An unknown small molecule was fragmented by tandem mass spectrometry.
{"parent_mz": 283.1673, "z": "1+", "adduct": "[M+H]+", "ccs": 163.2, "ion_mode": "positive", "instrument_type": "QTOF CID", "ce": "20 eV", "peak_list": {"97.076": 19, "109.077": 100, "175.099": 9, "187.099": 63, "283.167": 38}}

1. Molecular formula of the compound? C15H18N6
2. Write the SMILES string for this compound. Cc1c(CNc2cccc(-c3ncn(C)n3)c2)cnn1C
3. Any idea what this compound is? N-[(1,5-dimethyl-1H-pyrazol-4-yl)methyl]-3-(1-methyl-1H-1,2,4-triazol-3-yl)aniline
